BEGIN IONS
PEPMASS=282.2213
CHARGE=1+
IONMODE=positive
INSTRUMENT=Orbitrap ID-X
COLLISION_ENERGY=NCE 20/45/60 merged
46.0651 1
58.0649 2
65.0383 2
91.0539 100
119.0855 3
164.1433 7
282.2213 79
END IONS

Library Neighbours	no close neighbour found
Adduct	[M+H]+
Formula	C20H27N
Precursor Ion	C20H28N+
Class	Benzene and substituted derivatives / Phenylpropylamines
Smiles	CCN(CCCc1ccccc1)CCCc1ccccc1
Name	Alverine
